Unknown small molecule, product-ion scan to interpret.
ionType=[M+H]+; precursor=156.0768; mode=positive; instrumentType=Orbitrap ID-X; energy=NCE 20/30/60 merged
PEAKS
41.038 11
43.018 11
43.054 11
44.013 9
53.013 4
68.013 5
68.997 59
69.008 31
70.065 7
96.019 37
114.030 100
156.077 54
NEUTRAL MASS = 155.0695
PRECURSOR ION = C6H10N3O2+
FRAGMENTS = 114.030 C3H4N3O2+, 96.019 C3H2N3O+, 43.054 C3H7+
NEUTRAL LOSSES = C3H6 (propene) to 114.030
FORMULA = C6H9N3O2
RDBE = 4
GROUPS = carboxylic acid
SMILES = CC(C)n1cc(C(=O)O)nn1
